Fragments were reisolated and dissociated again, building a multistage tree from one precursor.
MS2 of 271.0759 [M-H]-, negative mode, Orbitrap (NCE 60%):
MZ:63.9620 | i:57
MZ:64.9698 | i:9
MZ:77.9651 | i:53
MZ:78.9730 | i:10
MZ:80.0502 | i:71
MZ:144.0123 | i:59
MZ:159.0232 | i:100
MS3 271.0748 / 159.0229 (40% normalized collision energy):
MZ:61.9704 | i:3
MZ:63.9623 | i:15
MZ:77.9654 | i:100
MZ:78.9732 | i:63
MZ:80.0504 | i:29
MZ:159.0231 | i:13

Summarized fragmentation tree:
C11H15N2O4S-, minus C6H8O2 gives C5H7N2O2S-
1. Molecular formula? C11H16N2O4S
2. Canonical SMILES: n1(C)ccc(S(=O)(=O)N2CCC(C(=O)O)CC2)c1
